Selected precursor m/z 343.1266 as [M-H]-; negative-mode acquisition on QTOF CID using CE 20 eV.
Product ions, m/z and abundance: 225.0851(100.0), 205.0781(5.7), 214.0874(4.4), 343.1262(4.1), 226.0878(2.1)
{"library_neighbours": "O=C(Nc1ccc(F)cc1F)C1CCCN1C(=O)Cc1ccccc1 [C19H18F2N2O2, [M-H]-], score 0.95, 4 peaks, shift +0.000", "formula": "C19H18F2N2O2", "fragments": "225.0851 C11H11F2N2O-; 214.0874 C13H12NO2-; 205.0781 C11H10FN2O-", "groups": "amide, benzene ring, pyrrolidine, aryl fluoride", "smiles": "O=C(Nc1cc(F)ccc1F)C1CCCN1C(=O)Cc1ccccc1"}
